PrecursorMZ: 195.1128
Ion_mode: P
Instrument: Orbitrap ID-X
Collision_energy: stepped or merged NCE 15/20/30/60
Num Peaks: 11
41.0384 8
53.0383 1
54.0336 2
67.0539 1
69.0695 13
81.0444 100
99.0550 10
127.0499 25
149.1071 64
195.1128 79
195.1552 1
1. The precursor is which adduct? [M+H]+
2. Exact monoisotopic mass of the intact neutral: 194.1055
3. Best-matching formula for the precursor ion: C10H15N2O2+
4. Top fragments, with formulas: 149.1071 C9H13N2+, 127.0499 C5H7N2O2+, 81.0444 C4H5N2+
5. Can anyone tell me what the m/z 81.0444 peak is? C4H5N2+
6. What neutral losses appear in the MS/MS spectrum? CH2O2 (formic acid (or H2O + CO)) to 149.1071
7. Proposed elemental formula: C10H14N2O2
8. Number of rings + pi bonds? 5
9. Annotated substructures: carboxylic acid, pyrazole
10. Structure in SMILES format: c1(CC(=O)O)ccn(C2CCCC2)n1
